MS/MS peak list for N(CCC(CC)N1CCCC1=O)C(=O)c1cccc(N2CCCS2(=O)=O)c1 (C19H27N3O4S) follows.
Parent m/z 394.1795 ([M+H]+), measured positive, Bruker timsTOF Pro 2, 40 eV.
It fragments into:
strong (>30%): 126.092 [C7H12NO+] 153.139 [C9H17N2+] 154.123 [C9H16NO+] 224.038 [C10H10NO3S+]
medium (5-30%): 196.043 [C9H10NO2S+] 226.037
weak (<5%): 104.050 [C7H6N+] 309.126 [C15H21N2O3S+]
Collision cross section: 184.6
